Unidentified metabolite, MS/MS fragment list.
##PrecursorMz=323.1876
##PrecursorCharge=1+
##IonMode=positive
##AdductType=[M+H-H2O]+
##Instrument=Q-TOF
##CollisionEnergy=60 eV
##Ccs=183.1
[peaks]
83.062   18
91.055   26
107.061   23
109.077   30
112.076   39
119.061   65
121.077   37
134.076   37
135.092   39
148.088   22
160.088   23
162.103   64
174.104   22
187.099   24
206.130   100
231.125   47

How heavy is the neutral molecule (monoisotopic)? 340.1899
Report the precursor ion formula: C19H23N4O+
Peak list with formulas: 206.130 C11H16N3O+, 162.103 C9H12N3+, 119.061 C7H7N2+
Which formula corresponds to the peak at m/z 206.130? C11H16N3O+
Mass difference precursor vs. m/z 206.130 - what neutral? C8H7N
Characteristic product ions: 91.055 = benzyl/tropylium
Write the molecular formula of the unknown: C19H24N4O2
Ring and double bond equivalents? 10
What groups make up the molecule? amide, benzene ring, pyrazole
Q: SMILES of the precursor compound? CC(=O)N1CCC(NC(=O)CCc2c(C)n[nH]c2C)c2ccccc21
